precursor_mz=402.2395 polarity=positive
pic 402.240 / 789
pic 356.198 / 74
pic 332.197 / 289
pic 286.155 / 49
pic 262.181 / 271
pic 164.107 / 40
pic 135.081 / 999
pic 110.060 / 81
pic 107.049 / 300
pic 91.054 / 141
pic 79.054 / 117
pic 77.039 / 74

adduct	[M+H]+
candidate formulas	C19H32FN3O5 (-0.9 ppm), C22H31N3O4 (+1.9 ppm), C17H29F2N7O2 (-7.1 ppm), C15H36N3O7P (+7.8 ppm); 58 CHNOPSFCl formulas within 10 ppm
formula	C22H31N3O4
fragments	332.197 C18H26N3O3+; 135.081 C9H11O+; 107.049 C7H7O+
smiles	CCOc1cccc(CN2CCC(OCC)(c3nc(C4CCCO4)no3)CC2)c1
name	4-ethoxy-1-[(3-ethoxyphenyl)methyl]-4-{3-[(2R)-oxolan-2-yl]-1,2,4-oxadiazol-5-yl}piperidine
instrument	Bruker timsTOF Pro 2
collision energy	20/40/60 eV combined
ccs	200.5
